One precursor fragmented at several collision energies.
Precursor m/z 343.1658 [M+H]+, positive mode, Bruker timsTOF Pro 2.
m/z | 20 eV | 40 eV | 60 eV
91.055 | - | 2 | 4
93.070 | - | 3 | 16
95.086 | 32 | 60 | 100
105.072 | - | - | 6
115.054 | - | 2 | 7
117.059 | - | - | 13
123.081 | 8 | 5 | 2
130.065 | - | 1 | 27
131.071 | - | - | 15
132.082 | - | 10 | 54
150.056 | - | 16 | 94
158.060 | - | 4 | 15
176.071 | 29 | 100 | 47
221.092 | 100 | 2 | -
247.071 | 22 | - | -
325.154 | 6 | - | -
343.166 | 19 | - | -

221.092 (C11H13N2O3+) is most intense at low collision energy but is overtaken by 95.086 (C7H11+) at high collision energy.
Formula	C19H22N2O4
Smiles	O=C(O)c1ccc2c(c1)CCC(NC(=O)C1CCCC13CC3)C(=O)N2
